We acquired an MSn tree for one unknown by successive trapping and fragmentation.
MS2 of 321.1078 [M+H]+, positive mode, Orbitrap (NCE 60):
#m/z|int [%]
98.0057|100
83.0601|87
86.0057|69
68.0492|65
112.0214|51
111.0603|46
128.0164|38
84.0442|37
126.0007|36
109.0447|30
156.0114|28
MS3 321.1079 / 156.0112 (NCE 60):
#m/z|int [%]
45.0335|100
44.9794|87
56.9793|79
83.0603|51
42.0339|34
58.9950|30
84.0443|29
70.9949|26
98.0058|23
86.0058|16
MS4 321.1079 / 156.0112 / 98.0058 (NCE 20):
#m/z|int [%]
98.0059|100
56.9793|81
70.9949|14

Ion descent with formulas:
C13H19F2N2O3S+, minus C7H13F2NO gives C6H6NO2S+, minus C2H2O2 gives C4H4NS+
Q: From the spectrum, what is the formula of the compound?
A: C13H18F2N2O3S
Q: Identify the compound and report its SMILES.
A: COCc1ncc(C(=O)NCC2(O)CCC(F)(F)CC2)s1
